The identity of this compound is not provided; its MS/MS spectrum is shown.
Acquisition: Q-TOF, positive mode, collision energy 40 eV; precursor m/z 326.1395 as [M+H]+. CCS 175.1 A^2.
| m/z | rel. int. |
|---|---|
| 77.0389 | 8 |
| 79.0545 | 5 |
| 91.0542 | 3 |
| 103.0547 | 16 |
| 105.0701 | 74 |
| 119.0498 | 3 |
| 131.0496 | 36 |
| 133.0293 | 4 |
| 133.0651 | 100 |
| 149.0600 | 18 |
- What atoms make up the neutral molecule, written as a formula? C19H19NO4
- Resolved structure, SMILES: O=C(O)c1ccc(CCNC(=O)C2CCOc3ccccc32)cc1
